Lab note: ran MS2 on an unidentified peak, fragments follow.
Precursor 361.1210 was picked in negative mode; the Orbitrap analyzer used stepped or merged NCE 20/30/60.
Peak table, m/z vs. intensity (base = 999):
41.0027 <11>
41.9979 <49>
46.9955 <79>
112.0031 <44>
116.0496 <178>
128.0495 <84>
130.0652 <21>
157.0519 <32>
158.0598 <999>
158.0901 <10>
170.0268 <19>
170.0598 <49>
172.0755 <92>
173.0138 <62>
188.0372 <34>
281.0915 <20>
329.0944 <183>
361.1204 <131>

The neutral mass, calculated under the [M-H]- assumption, is 361.1210 + 1.0073 = 362.1283 Da.
There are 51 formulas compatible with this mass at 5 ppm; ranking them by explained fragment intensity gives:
C18H22N2O4S -4.8 ppm, 99%
C11H19FN8O3S -0.6 ppm, 90%
C12H23N6O3PS -2.0 ppm, 90%
C16H21F3N2O2S +1.9 ppm, 88%
C18H19FN2O5 +1.3 ppm, 86%
Record: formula C18H22N2O4S; mass accuracy -4.8 ppm; RDBE 9; chosen by fragment support.
Assigned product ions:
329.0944 C17H17N2O3S-, loss of methanol (CH4O)
173.0138 C6H7NO3S-, loss of C12H14NO
172.0755 C11H10NO-, loss of C7H11NO3S
170.0598 C11H8NO-, loss of C7H13NO3S
158.0598 C10H8NO-, loss of C8H13NO3S
128.0495 C9H6N-, loss of C9H15NO4S
116.0496 C8H6N-, loss of C10H15NO4S
46.9955 CH3S-, loss of C17H18N2O4
41.9979 CNO-, loss of C17H21NO3S; cyanate
Predicted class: Carboxylic acids and derivatives / Amino acids, peptides, and analogues
Candidate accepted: COC(=O)C(CCSC)NC(=O)Cn1cc(C(C)=O)c2ccccc21, C18H22N2O4S.
